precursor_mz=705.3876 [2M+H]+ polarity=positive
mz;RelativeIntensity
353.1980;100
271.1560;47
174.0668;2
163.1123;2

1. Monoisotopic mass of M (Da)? 352.1899
2. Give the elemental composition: C20H24N4O2
3. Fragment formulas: 353.1980 C20H25N4O2+, 271.1560 C15H19N4O+
4. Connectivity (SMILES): Cc1ccc(C2CC(C)CCN2C(=O)c2cnc3c(c2)c(C)nn3C)o1
5. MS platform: Bruker timsTOF Pro 2
6. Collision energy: 20 eV
7. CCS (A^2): 267.6
